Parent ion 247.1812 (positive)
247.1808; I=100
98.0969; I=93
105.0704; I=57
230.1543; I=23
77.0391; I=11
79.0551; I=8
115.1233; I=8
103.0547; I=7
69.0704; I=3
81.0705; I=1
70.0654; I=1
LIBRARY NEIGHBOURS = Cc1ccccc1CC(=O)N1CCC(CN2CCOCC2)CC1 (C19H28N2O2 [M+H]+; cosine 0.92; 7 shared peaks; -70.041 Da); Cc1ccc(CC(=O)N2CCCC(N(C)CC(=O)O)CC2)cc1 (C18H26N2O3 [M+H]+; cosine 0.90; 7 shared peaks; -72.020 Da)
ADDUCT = [M+H]+
FORMULA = C15H22N2O
FRAGMENTS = 230.1543 C15H20NO+; 105.0704 C8H9+; 98.0969 C6H12N+
SMILES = Cc1cccc(CC(=O)NC2CNCCC2C)c1
NAME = 2-(3-methylphenyl)-N-(4-methylpiperidin-3-yl)acetamide
INSTRUMENT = Bruker timsTOF Pro 2
COLLISION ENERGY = stepped 20/40/60 eV
CCS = 159.3
